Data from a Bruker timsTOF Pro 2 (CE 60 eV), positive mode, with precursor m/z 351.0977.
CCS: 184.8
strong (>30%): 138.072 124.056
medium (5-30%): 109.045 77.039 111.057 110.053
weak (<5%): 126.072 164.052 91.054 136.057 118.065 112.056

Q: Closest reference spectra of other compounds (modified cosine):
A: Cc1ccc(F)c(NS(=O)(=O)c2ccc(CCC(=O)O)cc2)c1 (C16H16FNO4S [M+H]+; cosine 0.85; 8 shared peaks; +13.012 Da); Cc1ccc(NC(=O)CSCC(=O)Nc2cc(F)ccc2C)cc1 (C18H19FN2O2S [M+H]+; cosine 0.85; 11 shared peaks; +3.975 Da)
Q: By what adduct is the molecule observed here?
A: [M+H]+
Q: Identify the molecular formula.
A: C17H16F2N2O2S
Q: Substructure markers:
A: 109.045 = fluorobenzyl, 77.039 = phenyl
Q: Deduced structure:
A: S(CC(=O)Nc1ccc(C)c(F)c1)CC(=O)Nc1ccccc1F
